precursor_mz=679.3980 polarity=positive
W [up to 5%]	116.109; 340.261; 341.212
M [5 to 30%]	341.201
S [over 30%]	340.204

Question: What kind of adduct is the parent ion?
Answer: [2M+H]+
Question: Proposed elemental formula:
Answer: C20H25N3O2
Question: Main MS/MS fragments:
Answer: 340.204 C20H26N3O2+, 116.109 C6H14NO+
Question: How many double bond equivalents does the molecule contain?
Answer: 10
Question: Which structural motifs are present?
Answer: urea, benzene ring, pyridine
Question: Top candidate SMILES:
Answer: c1ncccc1-c1ccc(C(C)NC(=O)NC(C)C2CCCO2)cc1
Question: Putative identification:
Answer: 3-[1-(oxolan-2-yl)ethyl]-1-{1-[4-(pyridin-3-yl)phenyl]ethyl}urea
Question: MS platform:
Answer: Bruker timsTOF Pro 2
Question: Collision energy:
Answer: 20 eV
Question: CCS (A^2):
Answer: 266.7
